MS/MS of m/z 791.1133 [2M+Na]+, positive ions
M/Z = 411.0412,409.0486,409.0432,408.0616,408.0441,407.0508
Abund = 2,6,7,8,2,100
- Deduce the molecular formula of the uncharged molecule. C16H17FN2O4S2
- Hydrogen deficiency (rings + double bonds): 9
- MS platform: Bruker timsTOF Pro 2
- Which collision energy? 20 eV
- Collision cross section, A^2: 248.5
